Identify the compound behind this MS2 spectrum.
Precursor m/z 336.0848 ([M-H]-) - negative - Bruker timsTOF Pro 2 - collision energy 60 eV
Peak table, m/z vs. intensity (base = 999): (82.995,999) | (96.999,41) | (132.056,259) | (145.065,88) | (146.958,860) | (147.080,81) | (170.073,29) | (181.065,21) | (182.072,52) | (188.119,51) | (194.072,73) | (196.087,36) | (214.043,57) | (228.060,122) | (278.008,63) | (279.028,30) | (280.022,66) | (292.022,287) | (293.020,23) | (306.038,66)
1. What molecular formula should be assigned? C15H19N3O2S2
2. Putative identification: N-[5-methyl-6-(piperidin-1-yl)pyridin-3-yl]thiophene-3-sulfonamide
3. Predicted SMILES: C1CCCCN1c1ncc(NS(=O)(=O)c2ccsc2)cc1C
